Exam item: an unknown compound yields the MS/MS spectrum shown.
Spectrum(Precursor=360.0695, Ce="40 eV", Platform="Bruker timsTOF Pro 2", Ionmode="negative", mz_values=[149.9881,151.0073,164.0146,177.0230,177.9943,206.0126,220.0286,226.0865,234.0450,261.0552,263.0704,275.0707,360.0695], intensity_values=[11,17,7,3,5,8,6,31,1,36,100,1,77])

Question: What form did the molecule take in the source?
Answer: [M-H]-
Question: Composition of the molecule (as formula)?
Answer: C16H16ClN5OS
Question: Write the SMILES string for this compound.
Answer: O=C(c1n[nH]c2ccc(Cl)cc12)N1CCN(Cc2cscn2)CC1
Question: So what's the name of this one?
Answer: 5-chloro-3-{4-[(1,3-thiazol-4-yl)methyl]piperazine-1-carbonyl}-1H-indazole
